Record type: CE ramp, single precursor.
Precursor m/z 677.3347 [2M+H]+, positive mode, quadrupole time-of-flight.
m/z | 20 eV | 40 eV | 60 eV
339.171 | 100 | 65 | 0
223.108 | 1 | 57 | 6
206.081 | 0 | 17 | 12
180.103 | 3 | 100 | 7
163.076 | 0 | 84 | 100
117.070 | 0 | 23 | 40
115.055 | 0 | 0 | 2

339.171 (C20H23N2O3+) dominates at low energy and 163.076 (C10H11O2+) at high energy.
Question: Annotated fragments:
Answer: 339.171 C20H23N2O3+; 223.108 C11H15N2O3+; 206.081 C11H12NO3+; 180.103 C10H14NO2+; 163.076 C10H11O2+; 117.070 C9H9+
Question: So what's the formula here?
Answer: C20H22N2O3
Question: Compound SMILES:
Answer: O=C(NCCc1ccc2c(c1)OCCO2)NC1CCc2ccccc21
